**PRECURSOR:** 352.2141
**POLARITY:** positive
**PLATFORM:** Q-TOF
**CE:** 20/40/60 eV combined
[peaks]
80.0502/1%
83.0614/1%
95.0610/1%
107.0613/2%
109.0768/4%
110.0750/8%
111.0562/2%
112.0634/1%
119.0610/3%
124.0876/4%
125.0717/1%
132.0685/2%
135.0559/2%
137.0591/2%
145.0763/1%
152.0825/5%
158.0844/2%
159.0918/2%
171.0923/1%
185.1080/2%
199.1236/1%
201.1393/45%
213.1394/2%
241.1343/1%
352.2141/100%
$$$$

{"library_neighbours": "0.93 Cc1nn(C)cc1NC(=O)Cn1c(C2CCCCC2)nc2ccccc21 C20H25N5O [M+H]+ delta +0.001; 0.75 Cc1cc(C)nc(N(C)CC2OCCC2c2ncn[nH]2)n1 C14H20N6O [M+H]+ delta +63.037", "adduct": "[M+H]+", "neutral_mass": "351.2059", "formula": "C20H25N5O", "fragments": "201.1393 C13H17N2+, 152.0825 C7H10N3O+, 124.0876 C6H10N3+", "rdbe": "11", "smiles": "Cc1c(NC(=O)Cn2c(C3CCCCC3)nc3ccccc32)cnn1C"}
